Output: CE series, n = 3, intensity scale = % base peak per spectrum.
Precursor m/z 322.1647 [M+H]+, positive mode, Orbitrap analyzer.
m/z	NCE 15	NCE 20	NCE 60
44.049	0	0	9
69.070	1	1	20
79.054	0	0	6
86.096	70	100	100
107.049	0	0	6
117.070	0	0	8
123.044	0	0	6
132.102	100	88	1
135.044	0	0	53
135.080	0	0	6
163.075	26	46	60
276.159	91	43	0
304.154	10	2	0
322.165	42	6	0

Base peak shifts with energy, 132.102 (C6H14NO2+) first, then 86.096 (C5H12N+) at the top of the ramp.
1. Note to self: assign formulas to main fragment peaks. 276.159 C16H22NO3+; 163.075 C10H11O2+; 135.044 C8H7O2+; 132.102 C6H14NO2+; 86.096 C5H12N+; 69.070 C5H9+
2. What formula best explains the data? C17H23NO5
3. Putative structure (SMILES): CCC(C)C(NC(=O)Cc1ccc2c(c1)OCCCO2)C(=O)O
